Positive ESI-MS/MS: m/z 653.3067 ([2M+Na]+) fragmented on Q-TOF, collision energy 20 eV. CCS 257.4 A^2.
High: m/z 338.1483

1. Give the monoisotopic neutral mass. 315.1583
2. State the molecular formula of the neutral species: C17H21N3O3
3. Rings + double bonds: 9
